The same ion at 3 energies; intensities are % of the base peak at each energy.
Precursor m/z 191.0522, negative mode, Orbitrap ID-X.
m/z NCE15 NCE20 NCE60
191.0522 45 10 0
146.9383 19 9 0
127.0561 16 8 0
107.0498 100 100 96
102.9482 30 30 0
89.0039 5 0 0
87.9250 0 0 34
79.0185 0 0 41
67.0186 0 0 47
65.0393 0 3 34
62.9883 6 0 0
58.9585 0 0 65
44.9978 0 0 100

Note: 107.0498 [C7H7O-] is the top peak at low CE, replaced by 44.9978 [CHO2-] once the energy is high.
{"adduct": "[M-H]-", "fragments": "127.0561 C7H8FO-; 107.0498 C7H7O-; 79.0185 C5H3O-; 67.0186 C4H3O-; 65.0393 C5H5-; 44.9978 CHO2-", "formula": "C8H10F2O3", "smiles": "CC1(C(=O)O)CCOC12CC2(F)F"}
